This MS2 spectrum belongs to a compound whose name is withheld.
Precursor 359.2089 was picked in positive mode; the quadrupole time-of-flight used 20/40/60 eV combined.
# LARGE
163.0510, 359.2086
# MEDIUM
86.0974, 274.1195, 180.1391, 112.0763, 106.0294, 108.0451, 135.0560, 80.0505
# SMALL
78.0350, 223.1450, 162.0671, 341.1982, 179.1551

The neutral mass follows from [M+H]+ as 359.2089 - 1.0073 = 358.2016 Da.
There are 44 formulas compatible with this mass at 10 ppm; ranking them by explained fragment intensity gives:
C12H26N10OS +1.2 ppm, 100%
C19H26N4O3 +3.2 ppm, 100%
C13H27N8O2P +6.0 ppm, 100%
C12H23FN10O2 +7.5 ppm, 100%
Fragment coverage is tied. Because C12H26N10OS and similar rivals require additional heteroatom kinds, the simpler C19H26N4O3 is chosen (+3.2 ppm; RDBE 9).
Peak-by-peak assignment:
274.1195 C14H16N3O3+, loss of piperidine (C5H11N)
180.1391 C11H18NO+, loss of C8H9N3O2
163.0510 C8H7N2O2+, loss of C11H20N2O
135.0560 C7H7N2O+, loss of C12H20N2O2
112.0763 C6H10NO+, loss of C13H17N3O2
108.0451 C6H6NO+, loss of C13H21N3O2
106.0294 C6H4NO+, loss of C13H23N3O2
86.0974 C5H12N+, loss of C14H15N3O3
80.0505 C5H6N+, loss of C14H21N3O3
Correct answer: CNC(=O)c1ccc(C(=O)NC2CCC(C(=O)N3CCCCC3)C2)cn1 with formula C19H26N4O3
